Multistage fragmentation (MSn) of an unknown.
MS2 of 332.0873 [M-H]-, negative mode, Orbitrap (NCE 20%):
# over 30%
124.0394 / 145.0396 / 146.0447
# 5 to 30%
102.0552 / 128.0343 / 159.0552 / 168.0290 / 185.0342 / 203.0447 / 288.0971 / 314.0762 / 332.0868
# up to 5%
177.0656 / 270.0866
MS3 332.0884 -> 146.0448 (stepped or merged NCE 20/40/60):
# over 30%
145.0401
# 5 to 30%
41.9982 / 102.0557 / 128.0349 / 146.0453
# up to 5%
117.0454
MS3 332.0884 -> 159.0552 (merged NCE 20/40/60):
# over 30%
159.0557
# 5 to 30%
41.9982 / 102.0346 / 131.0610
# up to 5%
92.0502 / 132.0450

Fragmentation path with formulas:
C15H14N3O6- -(C10H6N2O2)-> C5H8NO4-
C15H14N3O6- -(C6H7NO5)-> C9H7N2O-
{"formula": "C15H15N3O6", "class": "Amino acids, peptides, and analogues", "smiles": "C(=O)(O)CCC(NC(=O)Cn1cnc2ccccc2c1=O)C(=O)O"}
